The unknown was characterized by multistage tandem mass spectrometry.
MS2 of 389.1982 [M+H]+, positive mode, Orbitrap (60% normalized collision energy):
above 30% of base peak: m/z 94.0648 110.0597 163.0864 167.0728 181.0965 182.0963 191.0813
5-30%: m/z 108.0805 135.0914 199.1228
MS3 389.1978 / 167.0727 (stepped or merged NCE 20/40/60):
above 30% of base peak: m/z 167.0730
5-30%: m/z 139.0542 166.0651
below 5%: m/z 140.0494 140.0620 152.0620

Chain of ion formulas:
C23H25N4O2+, minus C11H16N3O2 gives C12H9N+
{"formula": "C23H24N4O2", "smiles": "c1(N2CCOCC2)cncc(C(=O)Nc2cc(Cc3ccccn3)ccc2C)c1"}
